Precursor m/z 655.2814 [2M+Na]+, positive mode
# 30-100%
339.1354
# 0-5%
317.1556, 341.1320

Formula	C14H24N2O4S
Instrument	Bruker timsTOF Pro 2
Collision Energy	40 eV
Ccs	249.4
